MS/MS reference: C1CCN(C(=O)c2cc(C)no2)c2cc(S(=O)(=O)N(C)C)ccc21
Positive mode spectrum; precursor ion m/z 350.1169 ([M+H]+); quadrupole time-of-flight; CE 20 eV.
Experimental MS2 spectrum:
(160.076,4%) C10H10NO+
(241.097,72%) C14H13N2O2+
(259.108,5%)
(305.060,9%) C14H13N2O4S+
(350.117,100%) C16H20N3O4S+
CCS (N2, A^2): 170.3
